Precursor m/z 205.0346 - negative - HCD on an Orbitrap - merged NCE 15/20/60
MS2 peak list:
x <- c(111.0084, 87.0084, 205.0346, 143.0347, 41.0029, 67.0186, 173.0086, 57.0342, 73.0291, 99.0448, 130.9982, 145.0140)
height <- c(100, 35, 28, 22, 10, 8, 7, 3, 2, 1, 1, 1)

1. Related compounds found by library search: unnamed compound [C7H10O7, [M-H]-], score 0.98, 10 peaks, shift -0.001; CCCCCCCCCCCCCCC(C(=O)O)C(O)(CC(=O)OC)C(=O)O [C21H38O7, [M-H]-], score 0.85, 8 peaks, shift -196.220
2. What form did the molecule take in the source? [M-H]-
3. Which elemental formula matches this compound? C7H10O7
4. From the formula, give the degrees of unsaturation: 3
5. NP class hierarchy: Fatty acids; Fatty Acids and Conjugates; Hydroxy fatty acids
6. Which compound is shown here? 3-Hydroxy-3-(methoxycarbonyl)pentanedioic acid
7. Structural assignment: COC(=O)C(O)(CC(=O)O)CC(=O)O
8. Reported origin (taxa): Citrus trifoliata
